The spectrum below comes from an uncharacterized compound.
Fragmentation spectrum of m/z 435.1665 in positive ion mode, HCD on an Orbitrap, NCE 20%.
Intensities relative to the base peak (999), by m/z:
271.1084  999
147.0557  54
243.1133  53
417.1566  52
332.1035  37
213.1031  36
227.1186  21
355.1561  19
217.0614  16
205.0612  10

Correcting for [M+H]+, the parent compound comes out at 435.1665 - 1.0073 = 434.1592 Da.
Within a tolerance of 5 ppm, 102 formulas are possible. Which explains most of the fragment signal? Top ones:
C14H24FN8O5P +0.2 ppm, 100%
C23H22N4O5 +0.5 ppm, 100%
C21H24F2N4O2S +1.0 ppm, 99%
C13H20F2N10O5 +1.4 ppm, 100%
Result: C23H22N4O5 (+0.5 ppm, RDBE 15). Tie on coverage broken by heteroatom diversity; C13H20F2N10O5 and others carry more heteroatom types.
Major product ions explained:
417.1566 C23H21N4O4+, loss of water (H2O)
332.1035 C19H14N3O3+, loss of C4H9NO2
271.1084 C15H15N2O3+, loss of C8H8N2O2
243.1133 C14H15N2O2+, loss of C9H8N2O3
213.1031 C13H13N2O+, loss of C10H10N2O4
147.0557 C8H7N2O+, loss of C15H16N2O4
Fragment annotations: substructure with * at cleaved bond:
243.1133 *C(*)CC1(O)c2ccccc2N2C(=O)C(C)(C)NC21
213.1031 *CC1(*)c2ccccc2N2C(=O)C(C)(C)NC21
147.0557 *n1cnc2ccccc2c1=O
The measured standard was Tryptoquivaline Q (C23H22N4O5), SMILES CC1(C)NC2N(C1=O)c1ccccc1C2(O)CC(C(=O)O)n1cnc2ccccc2c1=O.
Compound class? Diazanaphthalenes / Benzodiazines
